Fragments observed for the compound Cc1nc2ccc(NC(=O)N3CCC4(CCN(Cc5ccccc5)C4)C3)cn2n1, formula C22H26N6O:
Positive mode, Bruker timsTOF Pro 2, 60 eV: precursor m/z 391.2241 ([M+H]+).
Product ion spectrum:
mass=91.055;height=13 "C7H7+"
mass=106.041;height=5
mass=107.025;height=3
mass=119.024;height=6
mass=134.035;height=7
mass=175.062;height=100 "C8H7N4O+"
